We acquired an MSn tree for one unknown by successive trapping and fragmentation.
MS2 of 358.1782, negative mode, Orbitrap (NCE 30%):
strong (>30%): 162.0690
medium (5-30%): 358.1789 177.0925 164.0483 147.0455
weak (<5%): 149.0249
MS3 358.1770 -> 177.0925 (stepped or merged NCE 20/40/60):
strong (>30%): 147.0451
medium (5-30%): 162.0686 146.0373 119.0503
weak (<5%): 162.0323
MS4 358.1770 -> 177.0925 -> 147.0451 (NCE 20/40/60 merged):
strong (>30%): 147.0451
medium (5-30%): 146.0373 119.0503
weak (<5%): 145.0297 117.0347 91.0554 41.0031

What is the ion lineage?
C19H24N3O4- -(C8H11N3O2)-> C11H13O2- -(C2H6)-> C9H7O2-
- PRECURSOR_TYPE: [M-H]-
- Best-fit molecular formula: C19H25N3O4
- Structure, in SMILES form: COc1cc2c(cc1OC)C(CC(=O)O)N(Cc1cn(C)nc1C)CC2
